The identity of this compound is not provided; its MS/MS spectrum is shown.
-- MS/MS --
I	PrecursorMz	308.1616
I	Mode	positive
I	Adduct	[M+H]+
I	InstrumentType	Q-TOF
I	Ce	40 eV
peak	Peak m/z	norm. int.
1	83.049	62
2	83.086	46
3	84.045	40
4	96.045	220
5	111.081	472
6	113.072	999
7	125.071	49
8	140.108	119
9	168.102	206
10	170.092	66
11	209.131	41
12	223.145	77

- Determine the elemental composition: C15H21N3O4
- Tentative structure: CC(C)C1(C)CC(=O)N(Cc2cc(=O)n(C)c(=O)n2C)C1=O
